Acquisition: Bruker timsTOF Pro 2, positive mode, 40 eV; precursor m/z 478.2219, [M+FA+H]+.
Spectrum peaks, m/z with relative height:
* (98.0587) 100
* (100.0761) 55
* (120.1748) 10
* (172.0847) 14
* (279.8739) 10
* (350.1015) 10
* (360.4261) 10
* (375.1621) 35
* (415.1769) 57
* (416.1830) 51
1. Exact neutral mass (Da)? 431.2088
2. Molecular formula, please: C22H30ClN5O2
3. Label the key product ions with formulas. 416.1830 C21H27ClN5O2+, 100.0761 C5H10NO+, 98.0587 C5H8NO+
4. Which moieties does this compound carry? lactam; tertiary amine; aniline nitrogen; benzene ring; aryl chloride
5. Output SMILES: CC(C)CN1CC(c2nc(-c3ccc(N4CCCN(C)CC4)c(Cl)c3)no2)CC1=O
